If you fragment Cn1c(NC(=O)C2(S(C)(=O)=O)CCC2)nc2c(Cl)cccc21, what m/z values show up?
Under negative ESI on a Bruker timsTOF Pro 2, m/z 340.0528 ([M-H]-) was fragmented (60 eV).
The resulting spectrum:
63.963	26	O2S-
78.986	100	CH3O2S-
105.002	4	C3H5O2S-
118.009	10
133.032	5	C5H9O2S-
165.010	32
166.018	9	C7H5ClN3-
176.002	4	C8H3ClN3-
178.017	5	C8H5ClN3-
180.033	14	C8H7ClN3-
191.997	2	C8H3ClN3O-
206.013	4	C9H5ClN3O-
Collision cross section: 177.8
